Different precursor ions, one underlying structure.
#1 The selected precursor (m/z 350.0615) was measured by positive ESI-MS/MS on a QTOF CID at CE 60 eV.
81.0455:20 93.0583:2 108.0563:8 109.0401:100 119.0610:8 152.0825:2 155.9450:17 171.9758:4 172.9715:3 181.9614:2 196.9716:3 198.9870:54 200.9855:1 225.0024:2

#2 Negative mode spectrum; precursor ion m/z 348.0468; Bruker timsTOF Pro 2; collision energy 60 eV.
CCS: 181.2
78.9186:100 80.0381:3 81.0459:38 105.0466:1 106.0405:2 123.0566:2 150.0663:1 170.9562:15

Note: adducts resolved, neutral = 349.0542 from 350.0615 as [M+H]+, 349.0541 from 348.0468 as [M-H]-.
1. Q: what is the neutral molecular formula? C14H16BrN5O
2. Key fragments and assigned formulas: from the [M-H]- precursor, 170.9562 C5H4BrN2-; 81.0459 C4H5N2-; 80.0381 C4H4N2-; 78.9186 Br-
3. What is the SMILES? Cc1nc(C(=O)N2CCN(c3ccc(Br)cn3)CC2)c[nH]1
